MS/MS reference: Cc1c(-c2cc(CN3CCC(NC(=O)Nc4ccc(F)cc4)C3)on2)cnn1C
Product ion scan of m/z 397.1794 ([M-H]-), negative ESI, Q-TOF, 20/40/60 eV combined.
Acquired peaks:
{90.0339=4;110.0412=100;175.0787=3;286.1304=10}
